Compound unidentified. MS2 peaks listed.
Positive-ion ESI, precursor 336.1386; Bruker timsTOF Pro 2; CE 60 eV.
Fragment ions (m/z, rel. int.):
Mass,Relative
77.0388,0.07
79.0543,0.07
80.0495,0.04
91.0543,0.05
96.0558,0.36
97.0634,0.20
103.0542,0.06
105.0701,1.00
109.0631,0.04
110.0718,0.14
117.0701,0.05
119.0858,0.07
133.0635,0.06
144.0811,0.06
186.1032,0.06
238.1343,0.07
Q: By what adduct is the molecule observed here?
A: [M+H]+
Q: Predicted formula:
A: C16H21N3O3S
Q: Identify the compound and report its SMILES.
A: Cc1ccccc1CCc1cc(NC(=O)C(C)S(C)(=O)=O)[nH]n1
